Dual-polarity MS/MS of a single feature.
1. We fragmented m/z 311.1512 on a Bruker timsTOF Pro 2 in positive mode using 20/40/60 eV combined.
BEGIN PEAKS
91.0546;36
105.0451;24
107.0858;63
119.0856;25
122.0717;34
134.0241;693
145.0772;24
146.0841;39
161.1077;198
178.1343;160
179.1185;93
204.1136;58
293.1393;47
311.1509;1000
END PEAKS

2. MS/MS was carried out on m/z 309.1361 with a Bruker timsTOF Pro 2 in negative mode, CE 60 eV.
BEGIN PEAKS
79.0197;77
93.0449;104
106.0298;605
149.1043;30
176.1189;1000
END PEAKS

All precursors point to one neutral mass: 310.1439 from 311.1512 as [M+H]+; 310.1434 from 309.1361 as [M-H]-.
Neutral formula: C17H18N4O2. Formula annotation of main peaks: from the [M-H]- precursor, 176.1189 C10H14N3-, 106.0298 C6H4NO-, 93.0449 C5H5N2-, 79.0197 C5H3O-. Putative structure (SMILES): Cc1oc(C#N)cc1C(=O)Nc1ncc2c(n1)CCC(C)(C)C2. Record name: 5-cyano-N-(6,6-dimethyl-5,6,7,8-tetrahydroquinazolin-2-yl)-2-methylfuran-3-carboxamide.
